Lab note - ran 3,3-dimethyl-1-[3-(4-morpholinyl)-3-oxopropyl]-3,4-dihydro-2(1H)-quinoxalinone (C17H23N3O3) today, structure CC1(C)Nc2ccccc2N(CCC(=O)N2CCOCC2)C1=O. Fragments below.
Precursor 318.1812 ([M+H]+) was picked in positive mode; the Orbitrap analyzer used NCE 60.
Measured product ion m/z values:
tall (>30%): 161.1073
medium (5-30%): 133.0759 / 144.0806 / 146.0837
short (<5%): 119.0601 / 149.1072 / 55.0176 / 88.0754
